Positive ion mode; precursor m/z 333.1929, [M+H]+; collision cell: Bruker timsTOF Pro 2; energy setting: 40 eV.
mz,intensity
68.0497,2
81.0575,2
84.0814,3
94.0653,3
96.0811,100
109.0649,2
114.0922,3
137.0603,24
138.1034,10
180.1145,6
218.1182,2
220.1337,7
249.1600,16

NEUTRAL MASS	332.1848
FRAGMENTS	249.1600 C14H21N2O2+, 220.1337 C13H18NO2+, 180.1145 C9H14N3O+, 138.1034 C7H12N3+, 137.0603 C8H9O2+, 96.0811 C6H10N+
DIAGNOSTIC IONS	84.0814 = tetrahydropyridinium (piperidine type)
FORMULA	C17H24N4O3
NAME	N-{1-[(5-methyl-1,2,4-oxadiazol-3-yl)methyl]piperidin-3-yl}-3-(propan-2-yl)furan-2-carboxamide
SMILES	Cc1nc(CN2CCCC(NC(=O)c3occc3C(C)C)C2)no1
